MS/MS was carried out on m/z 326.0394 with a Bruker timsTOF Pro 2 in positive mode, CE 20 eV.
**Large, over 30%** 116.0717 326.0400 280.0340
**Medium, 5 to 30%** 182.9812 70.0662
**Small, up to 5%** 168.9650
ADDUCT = [M+H]+
FORMULA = C14H16BrNO3
SMILES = O=C(O)C1CCCN1C(=O)CCc1ccc(Br)cc1
